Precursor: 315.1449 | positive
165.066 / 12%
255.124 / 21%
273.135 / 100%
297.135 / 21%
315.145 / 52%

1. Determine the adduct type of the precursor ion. [M+H]+
2. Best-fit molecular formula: C16H18N4O3
3. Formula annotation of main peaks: 297.135 C16H17N4O2+; 273.135 C14H17N4O2+; 255.124 C14H15N4O+; 165.066 C8H9N2O2+
4. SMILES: CC(=O)Nc1ccc(Oc2ccc(NC(C)=O)c(N)c2)cc1N
5. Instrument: Orbitrap ID-X
6. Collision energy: 15% (normalized)
